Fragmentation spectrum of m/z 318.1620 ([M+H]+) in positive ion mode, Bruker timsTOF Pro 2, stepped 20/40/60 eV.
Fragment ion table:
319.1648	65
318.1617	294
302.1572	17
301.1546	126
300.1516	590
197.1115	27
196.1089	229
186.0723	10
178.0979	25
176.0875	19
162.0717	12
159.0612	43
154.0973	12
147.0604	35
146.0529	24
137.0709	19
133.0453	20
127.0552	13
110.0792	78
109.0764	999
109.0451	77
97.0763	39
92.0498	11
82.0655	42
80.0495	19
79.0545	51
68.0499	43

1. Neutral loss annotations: H2O (water) to 300.1516
2. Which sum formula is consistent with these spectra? C17H20FN3O2
3. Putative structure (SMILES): C(=O)(Cn1nc(C)cc1C)N1CC(O)CC1c1ccc(F)cc1
